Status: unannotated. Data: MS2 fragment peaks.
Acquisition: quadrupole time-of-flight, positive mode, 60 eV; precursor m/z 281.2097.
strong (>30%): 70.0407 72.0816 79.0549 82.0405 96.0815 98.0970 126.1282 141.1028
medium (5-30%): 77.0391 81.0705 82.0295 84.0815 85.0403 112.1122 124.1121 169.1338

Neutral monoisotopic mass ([M+H]+): 281.2097 - 1.0073 = 280.2024 Da
Candidate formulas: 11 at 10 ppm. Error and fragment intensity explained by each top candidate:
C10H25FN6O2 +0.4 ppm, 38%
C13H24N6O +4.5 ppm, 100%
C17H28O3 -5.1 ppm, 46%
Peak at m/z 141.1028: consistent with C7H13N2O+ from C13H24N6O, impossible for C17H28O3.
The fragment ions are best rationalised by C13H24N6O (delta +4.5 ppm, RDBE 5).
So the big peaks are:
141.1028 C7H13N2O+, loss of C6H12N4
126.1282 C8H16N+, loss of C5H9N5O
98.0970 C6H12N+, loss of C7H13N5O
82.0405 C3H4N3+, loss of C10H21N3O
70.0407 C2H4N3+, loss of C11H21N3O
Each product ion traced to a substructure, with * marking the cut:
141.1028 *C(=O)NCC1CCCCN1*
126.1282 *CC1CCCCN1CC
82.0405 *Cc1nnc[nH]1
70.0407 *c1nnc[nH]1
It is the C13H24N6O compound drawn as CCN1CCCCC1CNC(=O)N(C)Cc1nnc[nH]1.
